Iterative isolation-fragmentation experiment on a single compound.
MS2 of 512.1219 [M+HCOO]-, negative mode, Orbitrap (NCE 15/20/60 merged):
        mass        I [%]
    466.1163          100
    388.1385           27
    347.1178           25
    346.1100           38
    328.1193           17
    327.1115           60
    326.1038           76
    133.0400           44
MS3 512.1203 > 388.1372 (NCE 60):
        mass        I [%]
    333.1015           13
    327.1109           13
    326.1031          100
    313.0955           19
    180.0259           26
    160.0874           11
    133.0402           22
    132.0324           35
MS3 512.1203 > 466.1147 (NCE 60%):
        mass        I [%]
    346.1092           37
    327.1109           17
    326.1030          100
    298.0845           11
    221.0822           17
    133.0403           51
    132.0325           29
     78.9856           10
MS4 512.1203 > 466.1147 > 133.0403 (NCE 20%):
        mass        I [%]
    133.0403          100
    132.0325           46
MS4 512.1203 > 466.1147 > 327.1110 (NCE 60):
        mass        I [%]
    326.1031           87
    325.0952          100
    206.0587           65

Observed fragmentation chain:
C21H21F3N5O5S- -(CH2O2)-> C20H19F3N5O3S-
1. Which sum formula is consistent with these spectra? C20H20F3N5O3S
2. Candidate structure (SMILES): CN(c1cccc(CNc2nc(Nc3ccc(O)cc3)ncc2C(F)(F)F)c1)S(C)(=O)=O
